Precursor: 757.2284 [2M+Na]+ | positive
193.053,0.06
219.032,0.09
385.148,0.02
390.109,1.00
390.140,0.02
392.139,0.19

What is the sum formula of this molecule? C18H22ClNO5
Which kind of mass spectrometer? Bruker timsTOF Pro 2
CE: stepped 20/40/60 eV
Collision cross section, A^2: 258.1
